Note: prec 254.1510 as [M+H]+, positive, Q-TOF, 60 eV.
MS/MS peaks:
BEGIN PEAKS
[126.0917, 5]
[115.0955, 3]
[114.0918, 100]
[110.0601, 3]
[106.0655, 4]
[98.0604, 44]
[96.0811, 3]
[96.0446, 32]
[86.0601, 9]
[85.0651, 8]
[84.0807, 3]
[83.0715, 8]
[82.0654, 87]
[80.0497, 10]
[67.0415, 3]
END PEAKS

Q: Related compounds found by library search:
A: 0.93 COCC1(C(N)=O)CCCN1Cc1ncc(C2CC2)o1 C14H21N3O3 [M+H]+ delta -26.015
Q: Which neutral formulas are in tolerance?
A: C12H19N3O3 (+4.3 ppm), C10H21F2N3S (+5.1 ppm), C7H20ClN7O (+7.7 ppm); 9 CHNOPSFCl formulas within 10 ppm
Q: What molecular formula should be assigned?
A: C12H19N3O3
Q: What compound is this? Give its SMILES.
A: O=C(N)C1(COC)CCCN1Cc1ncc(C)o1
Q: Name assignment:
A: 2-(methoxymethyl)-1-[(5-methyl-1,3-oxazol-2-yl)methyl]pyrrolidine-2-carboxamide
